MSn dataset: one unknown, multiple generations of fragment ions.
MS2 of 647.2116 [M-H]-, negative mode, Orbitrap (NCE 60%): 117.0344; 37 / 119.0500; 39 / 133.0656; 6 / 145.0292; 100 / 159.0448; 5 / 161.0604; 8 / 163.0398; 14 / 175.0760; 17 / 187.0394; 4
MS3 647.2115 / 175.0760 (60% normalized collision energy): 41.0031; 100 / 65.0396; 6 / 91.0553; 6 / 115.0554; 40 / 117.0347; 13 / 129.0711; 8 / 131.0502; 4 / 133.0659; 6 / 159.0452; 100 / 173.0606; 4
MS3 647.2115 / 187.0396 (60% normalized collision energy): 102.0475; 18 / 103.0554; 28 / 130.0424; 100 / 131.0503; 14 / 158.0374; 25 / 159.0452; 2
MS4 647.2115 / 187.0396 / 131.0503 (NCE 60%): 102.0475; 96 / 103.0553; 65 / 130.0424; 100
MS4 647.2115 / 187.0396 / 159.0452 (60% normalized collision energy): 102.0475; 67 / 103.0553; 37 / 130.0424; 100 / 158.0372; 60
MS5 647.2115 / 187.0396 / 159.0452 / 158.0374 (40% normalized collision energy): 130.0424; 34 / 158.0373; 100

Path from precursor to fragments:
C35H35O12-, minus C24H24O10 gives C11H11O2-
C35H35O12-, minus C24H28O9 gives C11H7O3-, minus C2O2 gives C9H7O-
C35H35O12-, minus C24H28O9 gives C11H7O3-, minus CO gives C10H7O2-, minus H gives C10H6O2-
Question: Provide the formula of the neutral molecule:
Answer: C35H36O12
Question: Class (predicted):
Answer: Phenylpropanoids and polyketides > Cinnamic acids and derivatives > Hydroxycinnamic acids and derivatives
Question: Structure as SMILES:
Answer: C1c2cc(O)cc(O)c2C(C)CC1OC1OC(COC(=O)C=Cc2ccc(O)cc2)C(OC(=O)C=Cc2ccc(O)cc2)C(O)C1O
Question: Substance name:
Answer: feroxin B
